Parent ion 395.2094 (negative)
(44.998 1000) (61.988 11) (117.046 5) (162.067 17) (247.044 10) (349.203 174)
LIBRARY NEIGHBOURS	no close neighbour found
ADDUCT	[M+HCOO]-
FORMULA	C21H26N4O
FRAGMENTS	349.203 C21H25N4O-
NEUTRAL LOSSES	CH2O2 (formic acid from the adduct) to 349.203
GROUPS	amide, primary amine, benzene ring, imidazole
SMILES	C(NC(=O)C(N)C(C)(C)C)c1cccc(Cn2cnc3ccccc32)c1
INSTRUMENT	Orbitrap ID-X
COLLISION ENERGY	20% (normalized)
